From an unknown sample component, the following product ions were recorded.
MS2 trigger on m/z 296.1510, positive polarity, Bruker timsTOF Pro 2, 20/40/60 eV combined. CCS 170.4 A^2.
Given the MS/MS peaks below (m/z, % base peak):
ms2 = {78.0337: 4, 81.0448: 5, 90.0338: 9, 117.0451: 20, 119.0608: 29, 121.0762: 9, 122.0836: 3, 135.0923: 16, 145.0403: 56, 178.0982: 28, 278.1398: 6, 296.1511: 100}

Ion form [M+H]+; neutral M computed as 296.1510 - 1.0073 = 295.1437.
10 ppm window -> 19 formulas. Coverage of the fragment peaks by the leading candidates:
C16H17N5O +1.4 ppm, 100%
C13H18FN5O2 -2.5 ppm, 100%
C14H22N3O2P -4.2 ppm, 97%
C15H22ClN3O -4.8 ppm, 66%
Fragment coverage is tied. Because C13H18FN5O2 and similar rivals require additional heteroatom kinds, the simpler C16H17N5O is chosen (+1.4 ppm; RDBE 11).
Going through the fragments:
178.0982 C9H12N3O+, loss of C7H6N2
145.0403 C8H5N2O+, loss of C8H13N3
135.0923 C8H11N2+, loss of C8H7N3O
121.0762 C7H9N2+, loss of C9H9N3O
119.0608 C7H7N2+, loss of C9H11N3O
117.0451 C7H5N2+, loss of C9H13N3O
90.0338 C6H4N+, loss of C10H14N4O
Bond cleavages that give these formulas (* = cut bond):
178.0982 *C(=O)NCC1CCc2nccn2C1
145.0403 *C(=O)c1cn2ccccc2n1
135.0923 *CC1CCc2nccn2C1
121.0762 *C1CCc2nccn2C1
Formula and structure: C16H17N5O; O=C(NCC1CCc2nccn2C1)c1cn2ccccc2n1
